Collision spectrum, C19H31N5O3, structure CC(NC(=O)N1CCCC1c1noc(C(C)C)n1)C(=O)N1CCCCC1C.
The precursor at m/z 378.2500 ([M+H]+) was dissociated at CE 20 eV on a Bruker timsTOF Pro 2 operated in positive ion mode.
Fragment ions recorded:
<5%: 378.2513 [C19H32N5O3+] | 5-30%: 100.1124 [C6H14N+], 182.1292 [C9H16N3O+], 197.1293 [C10H17N2O2+], 208.1087 [C10H14N3O2+] | >30%: 251.1510 [C12H19N4O2+], 279.1460 [C13H19N4O3+]
